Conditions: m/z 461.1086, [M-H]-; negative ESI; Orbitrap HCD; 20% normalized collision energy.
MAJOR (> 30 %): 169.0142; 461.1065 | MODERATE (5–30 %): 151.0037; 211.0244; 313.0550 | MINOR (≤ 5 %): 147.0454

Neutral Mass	462.1162
Candidate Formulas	C22H22O11 (-0.7 ppm), C18H22Cl2F2N6O2 (+2.0 ppm), C18H25Cl2FN6OS (-2.8 ppm); 181 CHNOPSFCl formulas within 5 ppm
Formula	C22H22O11
Precursor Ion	C22H21O11-
Fragments	313.0550 C13H13O9-, 211.0244 C9H7O6-, 169.0142 C7H5O5-, 151.0037 C7H3O4-
Smiles	O=C(C=Cc1ccccc1)OCC1OC(OC(=O)c2cc(O)c(O)c(O)c2)C(O)C(O)C1O
Name	1-O-Galloyl-6-O-cinnamoylglucose
